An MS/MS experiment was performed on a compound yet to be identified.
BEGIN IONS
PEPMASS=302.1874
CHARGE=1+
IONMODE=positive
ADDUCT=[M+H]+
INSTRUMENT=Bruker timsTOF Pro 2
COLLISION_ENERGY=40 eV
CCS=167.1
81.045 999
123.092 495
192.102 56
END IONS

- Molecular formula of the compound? C17H23N3O2
- Assigned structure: CC(C)n1ccnc1CN(C)CC1COc2ccccc2O1
